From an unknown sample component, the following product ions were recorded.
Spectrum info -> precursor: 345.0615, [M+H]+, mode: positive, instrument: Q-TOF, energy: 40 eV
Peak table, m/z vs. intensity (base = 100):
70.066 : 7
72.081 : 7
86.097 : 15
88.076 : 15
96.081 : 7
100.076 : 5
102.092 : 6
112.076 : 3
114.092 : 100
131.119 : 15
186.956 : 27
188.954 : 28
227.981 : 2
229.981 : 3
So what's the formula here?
C14H18BrFN2O2
Structural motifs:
amide; tertiary amine; benzene ring; morpholine; aryl fluoride; aryl bromide
Tentative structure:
Fc1ccc(CC(=O)NCC2CN(C)CCO2)cc1Br
